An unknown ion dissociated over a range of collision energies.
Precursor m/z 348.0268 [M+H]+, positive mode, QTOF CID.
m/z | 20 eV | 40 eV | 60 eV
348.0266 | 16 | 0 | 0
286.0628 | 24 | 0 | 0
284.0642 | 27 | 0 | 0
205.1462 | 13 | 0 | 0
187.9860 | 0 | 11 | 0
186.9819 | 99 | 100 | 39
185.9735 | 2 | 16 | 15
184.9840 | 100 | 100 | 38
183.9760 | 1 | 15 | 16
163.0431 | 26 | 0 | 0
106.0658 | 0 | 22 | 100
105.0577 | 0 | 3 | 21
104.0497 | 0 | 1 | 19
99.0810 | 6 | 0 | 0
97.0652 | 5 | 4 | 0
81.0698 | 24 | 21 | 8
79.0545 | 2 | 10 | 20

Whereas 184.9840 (C7H8BrN+) is the most intense fragment under gentle conditions, 106.0658 (C7H8N+) prevails under harsh ones.
Question: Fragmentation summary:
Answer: 184.9840 C7H8BrN+, 183.9760 C7H7BrN+, 163.0431 C6H11O3S+, 106.0658 C7H8N+, 105.0577 C7H7N+, 104.0497 C7H6N+, 81.0698 C6H9+, 79.0545 C6H7+
Question: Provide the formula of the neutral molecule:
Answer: C13H18BrNO3S
Question: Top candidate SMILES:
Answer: Cc1cc(Br)ccc1NS(=O)(=O)CC1CCCCO1
